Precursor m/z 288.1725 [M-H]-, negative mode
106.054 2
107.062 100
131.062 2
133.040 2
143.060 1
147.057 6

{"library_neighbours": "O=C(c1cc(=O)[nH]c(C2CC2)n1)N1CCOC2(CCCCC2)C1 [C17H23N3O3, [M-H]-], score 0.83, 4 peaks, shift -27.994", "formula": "C16H23N3O2", "groups": "amide, pyridine, piperidine", "smiles": "CC(=O)N1CCC(CCC(=O)Nc2ccncc2C)CC1", "instrument": "Bruker timsTOF Pro 2", "collision_energy": "60 eV", "ccs": "176.0"}
